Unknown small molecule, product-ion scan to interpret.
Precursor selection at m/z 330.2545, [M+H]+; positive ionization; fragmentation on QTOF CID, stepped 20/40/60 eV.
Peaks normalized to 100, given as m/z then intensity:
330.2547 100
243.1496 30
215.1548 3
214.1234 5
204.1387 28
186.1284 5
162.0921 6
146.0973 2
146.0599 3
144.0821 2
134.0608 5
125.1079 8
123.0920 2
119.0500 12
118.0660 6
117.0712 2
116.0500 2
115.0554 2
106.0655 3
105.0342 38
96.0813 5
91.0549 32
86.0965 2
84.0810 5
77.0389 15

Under [M+H]+, neutral M equals 330.2545 - 1.0073 = 329.2472 Da.
How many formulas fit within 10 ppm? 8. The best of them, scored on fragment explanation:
C20H31N3O +1.6 ppm, 98%
C17H32FN3O2 -1.9 ppm, 13%
C10H29F2N9O +2.8 ppm, 20%
C15H31F4N3 +5.5 ppm, 18%
C13H28FN9 +6.2 ppm, 61%
Evidence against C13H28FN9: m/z 105.0342 is matched only by C7H5O+ from C20H31N3O.
C20H31N3O was retained as the molecular formula: +1.6 ppm, RDBE 7, best fragment agreement.
Fragment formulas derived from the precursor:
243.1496 C15H19N2O+, loss of C5H13N
204.1387 C13H18NO+, loss of C7H14N2
105.0342 C7H5O+, loss of C13H27N3; benzoyl
91.0549 C7H7+, loss of C13H25N3O; benzyl/tropylium
77.0389 C6H5+, loss of C14H27N3O; phenyl
Give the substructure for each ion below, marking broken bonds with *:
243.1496 *Cc1ccc(C(=O)N2CCCC3CNCC32)cc1
204.1387 *C(=O)c1ccc(CN(CC)CCC)cc1
105.0342 *C(=O)c1ccc(*)cc1
91.0549 *Cc1ccc(*)cc1
Output: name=({4-[(4aS,7aS)-octahydro-1H-pyrrolo[3,4-b]pyridine-1-carbonyl]phenyl}methyl)(ethyl)propylamine; formula=C20H31N3O; smiles=C(=O)(c1ccc(CN(CC)CCC)cc1)N1CCCC2CNCC21
